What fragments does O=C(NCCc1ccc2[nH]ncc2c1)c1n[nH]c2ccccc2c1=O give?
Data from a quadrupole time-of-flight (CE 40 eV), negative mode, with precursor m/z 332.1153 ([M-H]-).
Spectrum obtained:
332.1155	3
188.0467	4
186.0671	3
160.0875	7
158.0488	5
145.0408	100
117.0456	10
